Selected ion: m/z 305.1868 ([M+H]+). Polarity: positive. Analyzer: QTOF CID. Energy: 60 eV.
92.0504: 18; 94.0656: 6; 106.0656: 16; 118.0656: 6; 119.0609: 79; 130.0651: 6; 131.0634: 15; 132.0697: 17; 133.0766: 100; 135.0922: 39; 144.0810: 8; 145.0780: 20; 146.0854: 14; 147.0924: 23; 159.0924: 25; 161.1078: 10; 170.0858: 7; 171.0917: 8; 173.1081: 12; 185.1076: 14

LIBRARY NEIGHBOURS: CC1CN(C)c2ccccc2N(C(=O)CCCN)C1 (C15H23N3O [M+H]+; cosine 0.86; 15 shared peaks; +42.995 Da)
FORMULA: C17H24N2O3
FRAGMENTS: 159.0924 C10H11N2+, 147.0924 C9H11N2+, 145.0780 C9H9N2+, 135.0922 C8H11N2+, 133.0766 C8H9N2+, 132.0697 C8H8N2+, 119.0609 C7H7N2+, 92.0504 C6H6N+
SMILES: COC(=O)CC(C)C(=O)N1c2ccccc2N(C)CCC1C
